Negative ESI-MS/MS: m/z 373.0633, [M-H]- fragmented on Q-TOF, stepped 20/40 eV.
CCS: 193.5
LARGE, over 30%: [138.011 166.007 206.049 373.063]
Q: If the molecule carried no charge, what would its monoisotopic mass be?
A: 374.0701
Q: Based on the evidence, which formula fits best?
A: C18H16Cl2N4O
Q: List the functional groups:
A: amide, benzene ring, pyridine, pyrazole, aryl chloride
Q: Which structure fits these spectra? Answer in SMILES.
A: Cc1cc(C)n(-c2ccc(Cl)c(C(=O)NCc3ccc(Cl)cc3)n2)n1
